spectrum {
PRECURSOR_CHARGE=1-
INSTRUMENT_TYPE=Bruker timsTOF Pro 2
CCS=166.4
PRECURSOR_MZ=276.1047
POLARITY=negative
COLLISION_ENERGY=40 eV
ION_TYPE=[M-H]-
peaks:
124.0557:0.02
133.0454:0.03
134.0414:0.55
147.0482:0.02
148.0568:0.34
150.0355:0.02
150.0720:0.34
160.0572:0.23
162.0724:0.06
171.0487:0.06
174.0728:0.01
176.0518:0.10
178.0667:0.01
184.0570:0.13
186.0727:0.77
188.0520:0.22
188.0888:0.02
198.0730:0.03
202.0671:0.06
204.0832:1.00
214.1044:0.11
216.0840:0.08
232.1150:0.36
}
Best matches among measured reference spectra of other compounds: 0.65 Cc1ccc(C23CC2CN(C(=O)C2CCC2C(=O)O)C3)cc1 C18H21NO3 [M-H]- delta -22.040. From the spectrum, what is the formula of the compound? C15H16FNO3. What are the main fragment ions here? 232.1150 C14H15FNO-, 204.0832 C12H11FNO-, 188.0520 C11H7FNO-, 186.0727 C12H9FN-, 160.0572 C10H7FN-, 150.0720 C9H9FN-, 148.0568 C9H7FN-, 134.0414 C8H5FN-. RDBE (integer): 8. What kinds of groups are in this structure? carboxylic acid, amide, benzene ring, aryl fluoride. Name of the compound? 1-cyclobutanecarbonyl-6-fluoro-1,2,3,4-tetrahydroquinoline-3-carboxylic acid. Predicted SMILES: O=C(O)C1Cc2cc(F)ccc2N(C(=O)C2CCC2)C1.
